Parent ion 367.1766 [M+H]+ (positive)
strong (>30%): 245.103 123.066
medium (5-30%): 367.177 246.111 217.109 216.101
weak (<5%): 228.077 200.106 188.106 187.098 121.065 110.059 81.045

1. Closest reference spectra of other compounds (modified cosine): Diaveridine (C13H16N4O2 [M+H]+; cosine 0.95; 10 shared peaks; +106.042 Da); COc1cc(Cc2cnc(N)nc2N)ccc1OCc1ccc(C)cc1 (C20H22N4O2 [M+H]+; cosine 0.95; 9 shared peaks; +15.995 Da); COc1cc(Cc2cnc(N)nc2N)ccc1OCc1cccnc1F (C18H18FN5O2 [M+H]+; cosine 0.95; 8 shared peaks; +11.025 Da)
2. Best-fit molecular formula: C20H22N4O3
3. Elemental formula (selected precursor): C20H23N4O3+
4. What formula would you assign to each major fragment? 245.103 C12H13N4O2+; 217.109 C11H13N4O+; 123.066 C5H7N4+
5. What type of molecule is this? Benzenoids > Phenol ethers > Anisoles
6. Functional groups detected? methoxy; benzene ring; pyrimidine
7. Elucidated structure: COc1ccc(COc2ccc(Cc3cnc(N)nc3N)cc2OC)cc1
8. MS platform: Orbitrap ID-X
9. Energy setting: NCE 20/45/60 merged
